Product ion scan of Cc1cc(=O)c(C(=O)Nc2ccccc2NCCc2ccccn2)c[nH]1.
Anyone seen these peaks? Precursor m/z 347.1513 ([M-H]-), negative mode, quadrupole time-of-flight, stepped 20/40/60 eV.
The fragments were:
+++ (> 30 %): m/z 224.0837 [C13H10N3O-],347.1521 [C20H19N4O2-]
++ (5–30 %): m/z 92.0511 [C6H6N-],108.0467 [C6H6NO-],242.0939 [C13H12N3O2-],254.0940 [C14H12N3O2-]
+ (≤ 5 %): m/z 117.0467 [C7H5N2-],133.0410 [C7H5N2O-]
